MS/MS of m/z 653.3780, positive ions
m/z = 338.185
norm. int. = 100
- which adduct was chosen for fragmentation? [2M+Na]+
- What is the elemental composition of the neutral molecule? C18H25N3O2
- formula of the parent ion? C36H50N6NaO4+
- Instrument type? Bruker timsTOF Pro 2
- Energy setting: 60 eV
- Collision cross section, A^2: 268.4
